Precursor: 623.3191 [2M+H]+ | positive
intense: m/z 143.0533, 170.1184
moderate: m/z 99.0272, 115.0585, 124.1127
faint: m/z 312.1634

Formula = C16H25NO3S
Groups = carboxylic acid, amide, thioether, pyrrolidine
Smiles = O=C(O)C1CC2CCCCC2N1C(=O)CC1CCSCC1
Instrument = Bruker timsTOF Pro 2
Collision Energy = 60 eV
Ccs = 245.6
